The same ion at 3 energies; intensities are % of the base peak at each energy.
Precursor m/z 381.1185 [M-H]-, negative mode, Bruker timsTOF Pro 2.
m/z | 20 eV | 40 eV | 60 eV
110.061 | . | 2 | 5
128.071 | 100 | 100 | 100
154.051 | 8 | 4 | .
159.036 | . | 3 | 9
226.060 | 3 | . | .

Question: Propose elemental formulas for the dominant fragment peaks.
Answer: 128.071 C6H10NO2-
Question: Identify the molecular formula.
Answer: C17H17F3N4O3
Question: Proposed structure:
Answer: O=C(Nc1cnn(-c2ccccc2)c1C(F)(F)F)NC1CCC(C(=O)O)C1
